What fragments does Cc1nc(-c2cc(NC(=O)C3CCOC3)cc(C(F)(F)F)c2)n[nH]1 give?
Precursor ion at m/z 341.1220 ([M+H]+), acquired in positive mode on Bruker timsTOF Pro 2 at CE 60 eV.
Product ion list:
158.022 = 29 C7H3F3N+
160.037 = 15 C7H5F3N+
165.027 = 42
185.033 = 62
186.041 = 18
187.048 = 16
215.067 = 16
221.064 = 36 C10H7F2N4+
223.080 = 27
226.059 = 100 C10H7F3N3+
243.085 = 42 C10H10F3N4+
269.066 = 29 C11H8F3N4O+
